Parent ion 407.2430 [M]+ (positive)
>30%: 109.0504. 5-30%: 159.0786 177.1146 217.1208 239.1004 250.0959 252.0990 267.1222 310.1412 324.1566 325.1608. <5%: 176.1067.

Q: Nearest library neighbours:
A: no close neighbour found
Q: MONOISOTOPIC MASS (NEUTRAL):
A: 407.2434
Q: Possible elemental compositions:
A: C22H29N7O (+0.5 ppm), C20H38ClNO5 (-0.7 ppm), C22H37N3S2 (+1.6 ppm), C18H37N3O5S (-4.5 ppm), C11H31F2N9O5 (+4.7 ppm); 24 CHNOPSFCl formulas within 5 ppm
Q: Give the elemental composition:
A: C22H29N7O
Q: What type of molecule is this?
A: Oxazinanes / Morpholines
Q: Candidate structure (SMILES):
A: Cc1cc(N2CCOCC2)ccc1Nc1nc(NC2CCCCC2)c2[nH]cnc2n1
Q: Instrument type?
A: Orbitrap ID-X
Q: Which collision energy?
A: 60% (normalized)
